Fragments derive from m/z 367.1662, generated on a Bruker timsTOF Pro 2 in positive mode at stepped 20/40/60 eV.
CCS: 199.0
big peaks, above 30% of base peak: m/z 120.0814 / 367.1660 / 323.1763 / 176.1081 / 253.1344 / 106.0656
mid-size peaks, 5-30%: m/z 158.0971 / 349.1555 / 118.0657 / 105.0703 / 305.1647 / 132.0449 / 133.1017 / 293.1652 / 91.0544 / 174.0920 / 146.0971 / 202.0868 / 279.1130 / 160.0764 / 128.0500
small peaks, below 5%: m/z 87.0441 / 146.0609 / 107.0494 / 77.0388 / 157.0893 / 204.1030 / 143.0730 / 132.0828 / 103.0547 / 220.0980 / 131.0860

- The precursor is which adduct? [M+H]+
- Neutral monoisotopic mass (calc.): 366.1580
- What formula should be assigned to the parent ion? C21H23N2O4+
- Assign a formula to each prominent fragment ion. 323.1763 C20H23N2O2+; 176.1081 C11H14NO+; 120.0814 C8H10N+
- Name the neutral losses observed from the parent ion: CO2 (carbon dioxide) to 323.1763
- Neutral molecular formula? C21H22N2O4
- Double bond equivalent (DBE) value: 12
- Detected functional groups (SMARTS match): carboxylic acid; amide; benzene ring
- Report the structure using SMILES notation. CC(C)(C(=O)O)C(=O)Nc1ccc(CC(=O)N2CCc3ccccc32)cc1
